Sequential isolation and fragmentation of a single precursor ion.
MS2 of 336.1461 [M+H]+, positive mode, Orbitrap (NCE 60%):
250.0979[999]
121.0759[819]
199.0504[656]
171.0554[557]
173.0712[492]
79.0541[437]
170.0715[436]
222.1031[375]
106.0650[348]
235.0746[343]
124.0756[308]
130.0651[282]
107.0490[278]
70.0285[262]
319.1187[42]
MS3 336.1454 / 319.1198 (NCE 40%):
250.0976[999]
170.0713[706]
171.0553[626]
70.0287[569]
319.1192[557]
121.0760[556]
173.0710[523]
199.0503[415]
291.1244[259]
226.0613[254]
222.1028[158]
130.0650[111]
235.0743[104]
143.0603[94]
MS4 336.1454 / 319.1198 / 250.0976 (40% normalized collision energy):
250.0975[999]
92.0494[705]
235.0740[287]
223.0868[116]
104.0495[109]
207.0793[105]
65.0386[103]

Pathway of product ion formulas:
C18H18N5O2+, minus H3N gives C18H15N4O2+
FORMULA: C18H17N5O2
SMILES: Cc1ccc(O)cc1Nc1ccnc(Nc2cccc(C(N)=O)c2)n1
NAME: Lck inhibitor 2
